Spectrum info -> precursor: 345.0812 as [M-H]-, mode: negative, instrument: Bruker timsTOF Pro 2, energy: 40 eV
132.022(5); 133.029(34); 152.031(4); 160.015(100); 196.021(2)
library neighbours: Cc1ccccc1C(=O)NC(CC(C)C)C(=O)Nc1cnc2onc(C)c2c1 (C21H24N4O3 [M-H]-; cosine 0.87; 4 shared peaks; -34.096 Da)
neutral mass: 346.0877
formula: C16H12F2N4O3
precursor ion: C16H11F2N4O3-
fragments: 160.015 C7H2N3O2-, 152.031 C8H4F2N-
rdbe: 12
smiles: Cc1noc2ncc(NC(=O)CNC(=O)c3cc(F)cc(F)c3)cc12
name: 2-[(3,5-difluorophenyl)formamido]-N-{3-methyl-[1,2]oxazolo[5,4-b]pyridin-5-yl}acetamide
